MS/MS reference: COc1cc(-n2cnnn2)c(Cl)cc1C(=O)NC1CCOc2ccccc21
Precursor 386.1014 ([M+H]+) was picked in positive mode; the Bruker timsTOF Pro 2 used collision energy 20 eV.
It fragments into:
105.070:220 133.065:999 183.030:23 183.034:21 209.009:159 211.014:28 222.075:28 386.104:30
